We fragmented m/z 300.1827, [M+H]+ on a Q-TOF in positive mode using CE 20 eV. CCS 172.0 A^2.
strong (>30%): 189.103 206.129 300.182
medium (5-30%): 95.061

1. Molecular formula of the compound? C16H21N5O
2. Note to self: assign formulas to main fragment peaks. 206.129 C11H16N3O+; 189.103 C11H13N2O+; 95.061 C5H7N2+
3. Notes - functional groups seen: amide; pyridine; piperidine; pyrazole
4. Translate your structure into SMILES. CC(NC(=O)c1cccnc1N1CCCCC1)c1cn[nH]c1
